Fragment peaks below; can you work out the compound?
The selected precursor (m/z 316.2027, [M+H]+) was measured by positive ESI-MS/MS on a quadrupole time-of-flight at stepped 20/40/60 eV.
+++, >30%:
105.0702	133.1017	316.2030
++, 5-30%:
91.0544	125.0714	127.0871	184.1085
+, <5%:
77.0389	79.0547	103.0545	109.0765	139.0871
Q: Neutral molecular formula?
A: C18H25N3O2
Q: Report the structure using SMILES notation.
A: CCc1ccc(C(C)NC(=O)COc2c(C)nn(C)c2C)cc1
